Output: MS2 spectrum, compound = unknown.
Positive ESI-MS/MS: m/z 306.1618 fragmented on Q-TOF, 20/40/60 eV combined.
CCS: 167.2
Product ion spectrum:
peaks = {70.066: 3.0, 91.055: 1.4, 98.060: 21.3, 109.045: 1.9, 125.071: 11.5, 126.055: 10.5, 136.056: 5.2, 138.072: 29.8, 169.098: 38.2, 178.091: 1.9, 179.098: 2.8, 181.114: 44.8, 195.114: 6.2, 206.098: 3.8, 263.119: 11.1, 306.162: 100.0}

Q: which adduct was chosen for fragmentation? [M+H]+. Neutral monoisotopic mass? 305.1540. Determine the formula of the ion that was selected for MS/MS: C16H21FN3O2+. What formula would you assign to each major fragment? 181.114 C10H14FN2+; 169.098 C8H13N2O2+; 138.072 C8H9FN+. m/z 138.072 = C8H9FN+. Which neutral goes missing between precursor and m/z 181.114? C6H7NO2. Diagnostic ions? 70.066 = pyrrolinium (proline/pyrrolidine immonium). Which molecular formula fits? C16H20FN3O2. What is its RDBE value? 8. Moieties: amide; lactam; aniline nitrogen; benzene ring; piperazine; aryl fluoride. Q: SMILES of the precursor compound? CN1CCC(C(=O)N2CCN(c3ccc(F)cc3)CC2)C1=O.
